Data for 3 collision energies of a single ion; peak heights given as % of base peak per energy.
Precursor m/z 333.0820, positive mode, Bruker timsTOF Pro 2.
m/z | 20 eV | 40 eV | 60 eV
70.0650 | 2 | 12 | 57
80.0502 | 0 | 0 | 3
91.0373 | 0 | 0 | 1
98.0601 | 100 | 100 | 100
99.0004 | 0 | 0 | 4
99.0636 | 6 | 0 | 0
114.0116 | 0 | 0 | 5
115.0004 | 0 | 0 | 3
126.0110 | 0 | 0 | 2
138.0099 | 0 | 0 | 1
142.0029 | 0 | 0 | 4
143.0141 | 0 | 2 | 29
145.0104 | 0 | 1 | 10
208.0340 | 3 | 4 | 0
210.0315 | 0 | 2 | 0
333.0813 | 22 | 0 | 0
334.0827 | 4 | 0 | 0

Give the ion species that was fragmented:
[M+H]+
What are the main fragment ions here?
98.0601 C5H8NO+; 70.0650 C4H8N+
Empirical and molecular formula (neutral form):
C14H15ClF2N2O3
SMILES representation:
O=C1CCCC(C(=O)Nc2ccc(Cl)cc2OCC(F)F)N1
